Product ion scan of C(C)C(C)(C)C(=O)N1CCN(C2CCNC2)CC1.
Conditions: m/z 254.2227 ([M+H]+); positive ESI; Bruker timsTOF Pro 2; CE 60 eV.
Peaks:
68.0494:59.9
69.0458:10.8
70.0660:63.2
71.0860:100.0
81.0449:10.2
82.0278:8.6
82.0647:15.4
83.0602:74.3
84.0684:34.0
85.0762:72.3
87.0897:12.9
93.0560:12.9
98.0579:7.1
99.0919:30.6
108.0792:6.5
111.0912:21.8
112.0752:35.0
121.0736:8.7
142.1224:6.4
157.1337:9.4
CCS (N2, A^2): 164.2
